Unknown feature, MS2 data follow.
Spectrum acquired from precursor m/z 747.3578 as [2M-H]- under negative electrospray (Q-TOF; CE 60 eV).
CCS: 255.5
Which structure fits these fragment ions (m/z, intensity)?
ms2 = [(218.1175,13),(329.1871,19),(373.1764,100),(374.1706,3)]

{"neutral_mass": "374.1842", "precursor_ion": "C40H51N4O10-", "fragments": "373.1764 C20H25N2O5-; 329.1871 C19H25N2O3-; 218.1175 C13H16NO2-", "formula": "C20H26N2O5", "smiles": "CC1CC(C(=O)Nc2ccc(C(=O)N3CCC(C(=O)O)CC3)cc2)CCO1"}
